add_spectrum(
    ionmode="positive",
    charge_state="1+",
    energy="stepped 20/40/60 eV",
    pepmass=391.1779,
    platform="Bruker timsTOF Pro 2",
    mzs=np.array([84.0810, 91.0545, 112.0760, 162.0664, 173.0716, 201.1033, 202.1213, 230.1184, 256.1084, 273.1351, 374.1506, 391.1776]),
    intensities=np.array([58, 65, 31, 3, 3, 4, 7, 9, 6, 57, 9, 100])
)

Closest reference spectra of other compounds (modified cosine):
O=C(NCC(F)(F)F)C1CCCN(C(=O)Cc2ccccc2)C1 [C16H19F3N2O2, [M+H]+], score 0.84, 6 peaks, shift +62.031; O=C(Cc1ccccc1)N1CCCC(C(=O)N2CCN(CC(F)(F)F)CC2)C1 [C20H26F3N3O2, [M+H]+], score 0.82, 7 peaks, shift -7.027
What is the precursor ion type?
[M+H]+
Which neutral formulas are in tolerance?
C13H31ClN4O5S (+0.7 ppm), C12H31N4O6PS (+1.1 ppm), C22H22N4O3 (+3.7 ppm), C20H32Cl2O3 (-5.7 ppm); 109 CHNOPSFCl formulas within 10 ppm
Give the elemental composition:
C22H22N4O3
Observed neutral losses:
H3N (ammonia) to 374.1506
How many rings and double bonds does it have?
14
functional_groups:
amide; benzene ring; piperidine
Can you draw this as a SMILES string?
NC(=O)c1ccc(-c2noc(C3CCCN(C(=O)Cc4ccccc4)C3)n2)cc1
